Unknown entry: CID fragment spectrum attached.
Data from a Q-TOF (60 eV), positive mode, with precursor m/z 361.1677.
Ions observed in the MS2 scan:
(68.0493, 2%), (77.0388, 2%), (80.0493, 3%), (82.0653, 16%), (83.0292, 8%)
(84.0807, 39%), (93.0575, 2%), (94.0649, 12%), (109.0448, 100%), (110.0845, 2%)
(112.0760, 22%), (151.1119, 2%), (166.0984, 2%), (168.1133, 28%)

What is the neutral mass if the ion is [M+H]+? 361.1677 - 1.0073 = 360.1604 Da.
Mass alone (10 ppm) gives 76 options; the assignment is C18H21FN4O3, error +1.8 ppm, RDBE 10.
Interpreting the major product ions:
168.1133 C8H14N3O+, loss of C10H8FNO2
112.0760 C6H10NO+, loss of C12H12FN3O2
109.0448 C7H6F+, loss of C11H16N4O3; fluorobenzyl
84.0807 C5H10N+, loss of C13H12FN3O3; tetrahydropyridinium (piperidine type)
82.0653 C5H8N+, loss of C13H14FN3O3
Bond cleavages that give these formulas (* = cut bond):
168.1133 *N1CCC(c2nc(C)no2)CC1
112.0760 *C(=O)N1CCC(*)CC1
109.0448 *Cc1cccc(F)c1
84.0807 *C1CCN(*)CC1
This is 2-(3-fluorophenyl)-N-{2-[4-(3-methyl-1,2,4-oxadiazol-5-yl)piperidin-1-yl]-2-oxoethyl}acetamide (C18H21FN4O3): n1c(C)noc1C1CCN(C(=O)CNC(=O)Cc2cccc(F)c2)CC1
